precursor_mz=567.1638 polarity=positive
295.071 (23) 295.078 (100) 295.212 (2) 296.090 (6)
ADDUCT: [2M+Na]+
NEUTRAL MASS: 272.0885
FORMULA: C11H11F3N4O
INSTRUMENT: Bruker timsTOF Pro 2
COLLISION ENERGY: 20 eV
